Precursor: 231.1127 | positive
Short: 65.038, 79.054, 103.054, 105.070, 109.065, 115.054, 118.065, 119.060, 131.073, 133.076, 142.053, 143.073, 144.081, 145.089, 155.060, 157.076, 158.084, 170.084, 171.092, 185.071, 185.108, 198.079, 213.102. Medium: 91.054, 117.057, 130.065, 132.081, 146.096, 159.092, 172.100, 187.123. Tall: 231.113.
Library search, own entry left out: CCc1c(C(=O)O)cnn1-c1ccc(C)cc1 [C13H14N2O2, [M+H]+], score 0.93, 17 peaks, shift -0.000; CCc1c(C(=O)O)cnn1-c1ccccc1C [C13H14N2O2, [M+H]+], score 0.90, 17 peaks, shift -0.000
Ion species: [M+H]+
Candidate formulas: C13H14N2O2 (-0.5 ppm), C5H16ClFN6O (-1.7 ppm), C8H17F3N2S (-4.5 ppm); 6 CHNOPSFCl formulas within 5 ppm
What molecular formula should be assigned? C13H14N2O2
Canonical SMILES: c1(-n2ncc(C(=O)O)c2CC)cccc(C)c1
Instrument: Orbitrap ID-X
Energy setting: NCE 20/45/60 merged
